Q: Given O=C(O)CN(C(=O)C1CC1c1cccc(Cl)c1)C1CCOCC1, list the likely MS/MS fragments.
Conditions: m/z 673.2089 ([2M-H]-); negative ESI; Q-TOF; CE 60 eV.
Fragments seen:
96.044	4
125.017	4
151.031	10
177.011	45
179.027	19
180.102	11
205.078	11
207.046	19
208.053	19
264.117	9
292.110	100
336.100	81
CCS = 254.1
